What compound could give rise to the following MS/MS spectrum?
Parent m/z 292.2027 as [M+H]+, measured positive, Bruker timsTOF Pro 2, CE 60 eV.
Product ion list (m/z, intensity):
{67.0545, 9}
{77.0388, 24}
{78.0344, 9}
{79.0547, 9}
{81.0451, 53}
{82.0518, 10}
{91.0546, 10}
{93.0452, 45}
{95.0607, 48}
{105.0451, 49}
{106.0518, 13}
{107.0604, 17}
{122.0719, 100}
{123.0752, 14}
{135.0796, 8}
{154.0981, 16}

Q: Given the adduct [M+H]+, what is the neutral mass? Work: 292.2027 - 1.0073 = 291.1954 Da.
With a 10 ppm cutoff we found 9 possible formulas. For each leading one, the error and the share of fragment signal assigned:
C16H25N3O2 +2.6 ppm, 97%
C14H30NO3P -3.1 ppm, 81%
C15H30ClNO2 -3.7 ppm, 49%
C9H22FN9O +7.9 ppm, 61%
Fragment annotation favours C16H25N3O2, with a +2.6 ppm error and RDBE of 6.
Going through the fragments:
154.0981 C7H12N3O+, loss of C9H14O
122.0719 C6H8N3+, loss of C10H18O2
107.0604 C6H7N2+, loss of C10H19NO2
105.0451 C6H5N2+, loss of C10H21NO2
95.0607 C5H7N2+, loss of C11H19NO2
93.0452 C5H5N2+, loss of C11H21NO2
77.0388 C6H5+, loss of C10H21N3O2
Bond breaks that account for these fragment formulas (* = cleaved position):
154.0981 *Nc1cc(C)nc(COC)n1
122.0719 *Cc1nc(C)cc(N*)n1
107.0604 *Cc1nc(*)cc(C)n1
105.0451 *Cc1nc(*)cc(C)n1
Taken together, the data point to COCc1nc(C)cc(NC(C2CC2)C2CCCCO2)n1 (C16H25N3O2).
